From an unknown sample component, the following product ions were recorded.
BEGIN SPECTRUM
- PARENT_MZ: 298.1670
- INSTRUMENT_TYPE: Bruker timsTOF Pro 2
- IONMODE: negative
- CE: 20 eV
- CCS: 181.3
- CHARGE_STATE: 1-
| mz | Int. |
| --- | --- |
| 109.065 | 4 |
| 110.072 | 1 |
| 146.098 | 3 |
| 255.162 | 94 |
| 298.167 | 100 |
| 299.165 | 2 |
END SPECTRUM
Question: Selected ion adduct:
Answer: [M-H]-
Question: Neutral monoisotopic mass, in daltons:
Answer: 299.1746
Question: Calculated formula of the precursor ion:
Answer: C16H20N5O-
Question: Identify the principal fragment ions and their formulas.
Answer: 255.162 C15H19N4-
Question: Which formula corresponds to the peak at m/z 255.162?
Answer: C15H19N4-
Question: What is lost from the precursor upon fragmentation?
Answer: CHNO (isocyanic acid) to 255.162
Question: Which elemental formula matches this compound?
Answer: C16H21N5O
Question: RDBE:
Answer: 9
Question: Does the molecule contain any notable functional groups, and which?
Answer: amide, aniline nitrogen, benzene ring
Question: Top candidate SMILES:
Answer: CCc1nc(CN2c3ccccc3C(C(N)=O)CC2C)n[nH]1
